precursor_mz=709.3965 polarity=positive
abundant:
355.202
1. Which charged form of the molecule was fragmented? [2M+H]+
2. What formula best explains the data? C21H26N2O3
3. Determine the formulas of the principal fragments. 355.202 C21H27N2O3+
4. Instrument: Bruker timsTOF Pro 2
5. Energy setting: 20 eV
6. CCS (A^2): 267.2
